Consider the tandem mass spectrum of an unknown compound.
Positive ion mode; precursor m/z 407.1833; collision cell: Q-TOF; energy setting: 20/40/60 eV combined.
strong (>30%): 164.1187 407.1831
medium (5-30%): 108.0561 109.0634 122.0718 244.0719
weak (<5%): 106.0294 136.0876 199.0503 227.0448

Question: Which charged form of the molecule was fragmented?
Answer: [M+H]+
Question: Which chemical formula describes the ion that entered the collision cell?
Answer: C21H23N6O3+
Question: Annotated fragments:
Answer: 244.0719 C12H10N3O3+; 199.0503 C11H7N2O2+; 164.1187 C9H14N3+; 122.0718 C6H8N3+; 108.0561 C5H6N3+
Question: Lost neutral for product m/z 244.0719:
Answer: C9H13N3
Question: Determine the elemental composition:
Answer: C21H22N6O3
Question: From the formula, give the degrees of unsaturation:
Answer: 14
Question: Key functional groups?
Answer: amide; pyridine; furan
Question: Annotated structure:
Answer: o1cccc1-c1cc(C(=O)NCCc2nnc3n2CCCCC3)c2c(C)noc2n1
